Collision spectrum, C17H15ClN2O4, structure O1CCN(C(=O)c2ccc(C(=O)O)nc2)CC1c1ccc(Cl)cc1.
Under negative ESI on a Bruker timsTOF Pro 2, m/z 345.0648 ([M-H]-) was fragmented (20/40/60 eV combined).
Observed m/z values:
(78.0351,5%)
(122.0241,22%)
(153.0112,25%)
(301.0746,100%)
(345.0649,63%)
CCS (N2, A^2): 191.7
